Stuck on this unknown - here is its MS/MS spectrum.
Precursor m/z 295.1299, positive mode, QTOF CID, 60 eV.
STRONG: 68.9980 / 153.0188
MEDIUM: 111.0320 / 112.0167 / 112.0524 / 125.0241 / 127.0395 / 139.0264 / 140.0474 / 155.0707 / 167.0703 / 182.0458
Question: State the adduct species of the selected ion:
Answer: [M+H]+
Question: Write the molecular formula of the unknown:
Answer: C14H18N2O5
Question: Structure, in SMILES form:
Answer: CCC1C(=O)NCCCN1C(=O)c1cc(=O)c(OC)co1
